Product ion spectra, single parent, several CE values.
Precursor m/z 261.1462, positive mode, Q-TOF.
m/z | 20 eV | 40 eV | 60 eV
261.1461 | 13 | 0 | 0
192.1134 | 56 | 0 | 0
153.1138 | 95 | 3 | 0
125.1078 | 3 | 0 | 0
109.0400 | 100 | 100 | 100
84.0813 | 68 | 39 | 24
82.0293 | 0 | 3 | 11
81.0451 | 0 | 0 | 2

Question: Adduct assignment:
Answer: [M+H]+
Question: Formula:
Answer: C12H16N6O
Question: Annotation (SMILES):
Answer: Cc1[nH]ncc1C(=O)N1CCCC(n2ccnn2)C1
